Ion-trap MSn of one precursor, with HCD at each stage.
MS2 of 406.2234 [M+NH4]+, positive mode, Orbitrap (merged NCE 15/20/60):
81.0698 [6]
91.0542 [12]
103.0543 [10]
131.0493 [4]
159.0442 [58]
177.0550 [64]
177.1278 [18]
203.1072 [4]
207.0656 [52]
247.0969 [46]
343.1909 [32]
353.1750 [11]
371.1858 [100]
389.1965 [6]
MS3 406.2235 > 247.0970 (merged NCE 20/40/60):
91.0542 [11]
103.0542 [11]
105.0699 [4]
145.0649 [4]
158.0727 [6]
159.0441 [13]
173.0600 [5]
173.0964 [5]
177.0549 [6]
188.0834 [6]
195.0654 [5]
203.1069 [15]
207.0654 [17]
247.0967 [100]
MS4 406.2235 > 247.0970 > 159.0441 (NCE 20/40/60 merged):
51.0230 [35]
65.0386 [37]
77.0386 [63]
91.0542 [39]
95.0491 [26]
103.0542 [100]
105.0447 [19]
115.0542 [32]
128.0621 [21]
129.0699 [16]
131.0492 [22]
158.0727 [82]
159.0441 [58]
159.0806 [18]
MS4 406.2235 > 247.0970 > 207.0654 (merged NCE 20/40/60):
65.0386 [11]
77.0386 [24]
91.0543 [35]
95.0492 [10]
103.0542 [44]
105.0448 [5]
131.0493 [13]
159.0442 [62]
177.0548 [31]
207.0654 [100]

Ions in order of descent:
C22H32NO6+ -(C8H17NO2)-> C14H15O4+ -(C4H8O2)-> C10H7O2+
C22H32NO6+ -(C8H17NO2)-> C14H15O4+ -(C3H4)-> C11H11O4+
- Candidate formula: C22H28O6
- Which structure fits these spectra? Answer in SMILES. c1(CC=C(C)CCC=C(C)CCC(=O)O)c(O)c2c(c(C)c1OC)COC2=O
- Name: Mycophenolic acid IV
